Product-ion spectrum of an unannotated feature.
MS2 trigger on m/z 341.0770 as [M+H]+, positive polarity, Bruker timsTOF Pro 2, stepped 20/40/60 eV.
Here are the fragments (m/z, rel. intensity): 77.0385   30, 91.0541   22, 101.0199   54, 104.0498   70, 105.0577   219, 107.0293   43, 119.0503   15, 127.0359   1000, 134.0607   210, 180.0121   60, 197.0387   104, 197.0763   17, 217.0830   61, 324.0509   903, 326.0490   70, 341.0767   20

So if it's [M+H]+, the molecule itself is 341.0770 - 1.0073 = 340.0697 Da.
Mass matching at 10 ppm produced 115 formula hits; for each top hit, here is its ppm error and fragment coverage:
C13H8F4N6O +0.4 ppm, 98%
C15H14F2N2O3S +1.2 ppm, 98%
C10H12N8O4S -1.5 ppm, 98%
C15H12ClF3N4 -1.6 ppm, 98%
Candidates C15H14F2N2O3S and C13H8F4N6O explain the spectrum equally; C15H14F2N2O3S is correct (+1.2 ppm, RDBE 9).
Explained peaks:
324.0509 C15H12F2NO3S+, loss of ammonia (H3N)
127.0359 C7H5F2+, loss of C8H10N2O3S
107.0293 C7H4F+, loss of C8H11FN2O3S
105.0577 C7H7N+, loss of C8H8F2NO3S
104.0498 C7H6N+, loss of C8H9F2NO3S
77.0385 C6H5+, loss of C9H10F2N2O3S; phenyl
Substructure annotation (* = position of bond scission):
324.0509 *C(=O)c1cccc(CNS(=O)(=O)Cc2c(F)cccc2F)c1
127.0359 *Cc1c(F)cccc1F
105.0577 *NCc1cccc(*)c1
104.0498 *NCc1cccc(*)c1
All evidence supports C15H14F2N2O3S with the connectivity NC(=O)c1cccc(CNS(=O)(=O)Cc2c(F)cccc2F)c1.
